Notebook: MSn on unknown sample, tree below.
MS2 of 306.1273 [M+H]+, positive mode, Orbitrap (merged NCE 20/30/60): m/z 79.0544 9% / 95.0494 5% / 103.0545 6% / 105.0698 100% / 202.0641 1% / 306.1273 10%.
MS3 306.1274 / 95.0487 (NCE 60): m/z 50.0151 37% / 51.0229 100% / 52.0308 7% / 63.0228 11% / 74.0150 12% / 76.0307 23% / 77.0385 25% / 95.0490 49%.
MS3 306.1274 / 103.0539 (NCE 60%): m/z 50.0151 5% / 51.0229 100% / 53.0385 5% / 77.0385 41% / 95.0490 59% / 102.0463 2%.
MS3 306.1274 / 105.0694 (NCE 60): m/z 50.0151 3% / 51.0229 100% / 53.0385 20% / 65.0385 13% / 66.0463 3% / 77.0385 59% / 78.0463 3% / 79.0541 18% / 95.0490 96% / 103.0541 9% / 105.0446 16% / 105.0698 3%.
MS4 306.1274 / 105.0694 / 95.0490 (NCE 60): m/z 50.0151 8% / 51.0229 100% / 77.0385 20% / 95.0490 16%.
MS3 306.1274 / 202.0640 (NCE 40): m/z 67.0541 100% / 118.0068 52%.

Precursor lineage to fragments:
C15H20N3O2S+, minus C7H13N3O2S gives C8H7+
C15H20N3O2S+, minus C7H11N3O2S gives C8H9+
C15H20N3O2S+, minus C8H8 gives C7H12N3O2S+
- Which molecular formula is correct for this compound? C15H19N3O2S
- Structural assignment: O1CCCC1Cn1c(SCc2ccccc2C)n[nH]c1=O
